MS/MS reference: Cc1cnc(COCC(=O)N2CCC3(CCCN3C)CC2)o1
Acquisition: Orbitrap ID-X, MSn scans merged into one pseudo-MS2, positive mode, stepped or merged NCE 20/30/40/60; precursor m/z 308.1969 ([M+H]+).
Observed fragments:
strong (>30%): 43.018 [C2H3O+] 54.034 [C3H4N+] 96.044 [C5H6NO+] 213.160 [C11H21N2O2+]
medium (5-30%): 44.049 [C2H6N+] 72.044 [C3H6NO+] 79.054 [C6H7+] 91.054 [C7H7+] 107.085 [C8H11+] 124.112 [C8H14N+] 138.128 [C9H16N+] 154.050 [C7H8NO3+] 155.118 [C8H15N2O+] 155.154 [C9H19N2+] 182.118 [C10H16NO2+] 308.197 [C16H26N3O3+]
